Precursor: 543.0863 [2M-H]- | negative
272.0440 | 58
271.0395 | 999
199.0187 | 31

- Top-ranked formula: C10H12N2O5S
- MS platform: Bruker timsTOF Pro 2
- Collision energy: 20 eV
- CCS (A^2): 206.3
